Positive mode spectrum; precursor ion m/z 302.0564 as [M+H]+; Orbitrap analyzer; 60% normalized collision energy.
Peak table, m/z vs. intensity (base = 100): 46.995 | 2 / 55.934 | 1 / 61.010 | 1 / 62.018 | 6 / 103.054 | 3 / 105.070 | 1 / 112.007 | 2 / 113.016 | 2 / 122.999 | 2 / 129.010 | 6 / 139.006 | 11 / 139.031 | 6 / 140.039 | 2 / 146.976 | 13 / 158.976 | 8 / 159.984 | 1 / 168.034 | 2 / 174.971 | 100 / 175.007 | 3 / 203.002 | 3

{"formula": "C11H13Cl2N5O", "smiles": "CCOc1c(Cl)cc(Cl)cc1CNc1nnnn1C"}
